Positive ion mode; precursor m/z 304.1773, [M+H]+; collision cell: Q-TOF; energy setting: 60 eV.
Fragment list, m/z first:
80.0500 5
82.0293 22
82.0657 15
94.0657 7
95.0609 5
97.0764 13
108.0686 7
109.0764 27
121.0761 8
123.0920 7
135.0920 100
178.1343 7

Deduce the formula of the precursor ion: C15H22N5O2+. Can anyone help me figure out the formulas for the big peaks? 135.0920 C8H11N2+; 109.0764 C6H9N2+; 82.0293 C4H4NO+. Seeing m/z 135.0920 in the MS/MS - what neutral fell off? C7H11N3O2. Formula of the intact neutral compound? C15H21N5O2. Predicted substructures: amide; tertiary amine; pyrazole. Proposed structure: c1(NC(=O)C(C)N2CC(n3nc(C)cc3C)C2)cc(C)no1.
